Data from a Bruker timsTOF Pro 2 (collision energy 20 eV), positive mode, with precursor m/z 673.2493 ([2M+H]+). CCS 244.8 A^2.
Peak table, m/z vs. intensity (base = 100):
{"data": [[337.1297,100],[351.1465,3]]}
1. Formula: C18H16N4O3
